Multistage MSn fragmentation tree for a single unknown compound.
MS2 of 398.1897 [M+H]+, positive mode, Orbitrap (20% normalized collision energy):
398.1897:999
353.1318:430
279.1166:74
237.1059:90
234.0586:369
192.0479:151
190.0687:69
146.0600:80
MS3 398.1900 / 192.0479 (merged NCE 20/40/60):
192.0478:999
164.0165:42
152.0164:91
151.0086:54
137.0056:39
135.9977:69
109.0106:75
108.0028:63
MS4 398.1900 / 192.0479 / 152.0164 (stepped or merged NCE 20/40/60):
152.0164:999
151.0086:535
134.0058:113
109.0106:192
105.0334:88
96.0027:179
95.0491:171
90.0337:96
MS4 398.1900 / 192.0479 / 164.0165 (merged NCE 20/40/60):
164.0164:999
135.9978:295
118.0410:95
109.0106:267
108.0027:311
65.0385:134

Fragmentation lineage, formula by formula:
C22H28N3O2S+, minus C12H18N2O gives C10H10NOS+, minus C3H4 gives C7H6NOS+
C22H28N3O2S+, minus C12H18N2O gives C10H10NOS+, minus C2H4 gives C8H6NOS+
Formula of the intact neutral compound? C22H27N3O2S
2D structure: CCNC(C)CNC(=O)c1ccccc1SCC(=O)N1CCc2ccccc21
